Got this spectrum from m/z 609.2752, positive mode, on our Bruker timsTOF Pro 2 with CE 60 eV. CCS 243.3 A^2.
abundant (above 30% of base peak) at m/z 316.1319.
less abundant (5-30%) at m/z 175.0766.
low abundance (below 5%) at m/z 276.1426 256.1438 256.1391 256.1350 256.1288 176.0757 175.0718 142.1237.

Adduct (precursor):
[2M+Na]+
Anyone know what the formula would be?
C16H20FNO3
Compound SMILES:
COc1ccc(C(=O)N2CC(F)CC2CO)cc1C1CC1
